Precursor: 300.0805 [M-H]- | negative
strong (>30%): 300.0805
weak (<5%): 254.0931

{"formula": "C15H15N3O2S", "smiles": "CSc1nc(=O)c2c([nH]1)NC(=O)CC2c1ccc(C)cc1", "instrument": "Orbitrap ID-X", "collision_energy": "NCE 20"}
